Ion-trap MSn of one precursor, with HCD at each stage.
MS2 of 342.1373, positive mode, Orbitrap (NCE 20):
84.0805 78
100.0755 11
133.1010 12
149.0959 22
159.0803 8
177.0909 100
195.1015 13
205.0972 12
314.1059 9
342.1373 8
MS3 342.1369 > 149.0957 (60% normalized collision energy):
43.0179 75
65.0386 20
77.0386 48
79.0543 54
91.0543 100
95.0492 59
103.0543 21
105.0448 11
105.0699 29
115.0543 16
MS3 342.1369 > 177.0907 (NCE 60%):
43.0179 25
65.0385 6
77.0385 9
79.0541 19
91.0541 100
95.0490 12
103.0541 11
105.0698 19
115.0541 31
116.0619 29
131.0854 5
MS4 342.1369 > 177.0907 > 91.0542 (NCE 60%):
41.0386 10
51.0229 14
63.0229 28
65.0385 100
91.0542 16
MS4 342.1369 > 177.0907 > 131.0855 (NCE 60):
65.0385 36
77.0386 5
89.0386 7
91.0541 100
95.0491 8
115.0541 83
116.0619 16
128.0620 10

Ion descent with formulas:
C16H24NO5S+ -(C6H11NO4S)-> C10H13O+
C16H24NO5S+ -(C5H11NO3S)-> C11H13O2+ -(CH2O2)-> C10H11+
Which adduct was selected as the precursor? [M+H]+. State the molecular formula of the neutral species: C16H23NO5S. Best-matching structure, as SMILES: c1(C)c(CC(=O)O)c(C)cc(C)c1S(=O)(=O)N(C)C1CCOC1.
